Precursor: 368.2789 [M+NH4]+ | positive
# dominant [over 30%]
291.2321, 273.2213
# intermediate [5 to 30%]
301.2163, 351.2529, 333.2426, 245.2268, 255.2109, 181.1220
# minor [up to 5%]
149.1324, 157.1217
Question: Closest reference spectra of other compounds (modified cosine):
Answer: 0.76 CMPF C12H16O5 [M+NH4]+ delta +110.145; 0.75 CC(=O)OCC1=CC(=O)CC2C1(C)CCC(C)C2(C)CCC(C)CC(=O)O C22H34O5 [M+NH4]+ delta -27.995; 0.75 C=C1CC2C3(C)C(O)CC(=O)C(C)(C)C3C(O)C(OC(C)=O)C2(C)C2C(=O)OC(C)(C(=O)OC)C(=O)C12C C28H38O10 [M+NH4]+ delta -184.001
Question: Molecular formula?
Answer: C21H34O4
Question: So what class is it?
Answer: Prenol lipids / Diterpenoids
Question: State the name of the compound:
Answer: 1-Naphthalenepentanoic acid, decahydro-5-(methoxycarbonyl)-beta,5,8a-trimethyl-2-methylene-
Question: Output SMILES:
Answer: C=C1CCC2C(C)(C(=O)OC)CCCC2(C)C1CCC(C)CC(=O)O
Question: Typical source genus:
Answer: Pinus
Question: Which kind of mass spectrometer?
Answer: Orbitrap ID-X
Question: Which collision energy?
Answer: NCE 20
